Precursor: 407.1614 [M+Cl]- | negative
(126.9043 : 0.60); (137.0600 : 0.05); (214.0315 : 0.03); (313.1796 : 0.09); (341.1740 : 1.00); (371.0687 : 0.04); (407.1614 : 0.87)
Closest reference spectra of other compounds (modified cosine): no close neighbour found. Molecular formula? C22H28O5. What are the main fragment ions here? 341.1740 C21H25O4-, 313.1796 C20H25O3-, 137.0600 C8H9O2-. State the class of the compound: Lipids and lipid-like molecules > Steroids and steroid derivatives > Hydroxysteroids. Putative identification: meprednisone. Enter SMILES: CC1CC2C3CCC4=CC(=O)C=CC4(C)C3C(=O)CC2(C)C1(O)C(=O)CO. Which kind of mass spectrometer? Orbitrap ID-X. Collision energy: NCE 20.
